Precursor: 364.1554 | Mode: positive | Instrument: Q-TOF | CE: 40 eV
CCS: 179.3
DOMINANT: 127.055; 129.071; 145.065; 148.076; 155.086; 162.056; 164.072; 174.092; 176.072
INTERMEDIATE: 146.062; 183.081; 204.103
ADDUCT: [M+H]+
FORMULA: C22H21NO4
SMILES: O=C1CCc2cc(OCC(O)COc3ccc4ccccc4c3)ccc2N1
NAME: 6-[2-hydroxy-3-(naphthalen-2-yloxy)propoxy]-1,2,3,4-tetrahydroquinolin-2-one
